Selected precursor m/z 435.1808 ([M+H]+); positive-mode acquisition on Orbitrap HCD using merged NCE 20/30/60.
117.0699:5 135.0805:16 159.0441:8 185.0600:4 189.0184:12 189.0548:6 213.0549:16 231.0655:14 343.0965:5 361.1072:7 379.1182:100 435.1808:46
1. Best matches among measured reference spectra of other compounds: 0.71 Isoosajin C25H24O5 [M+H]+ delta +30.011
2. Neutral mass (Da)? 434.1729
3. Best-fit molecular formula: C26H26O6
4. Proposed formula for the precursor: C26H27O6+
5. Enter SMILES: COc1cc(O)ccc1-c1coc2c(CC=C(C)C)c3c(c(O)c2c1=O)C=CC(C)(C)O3
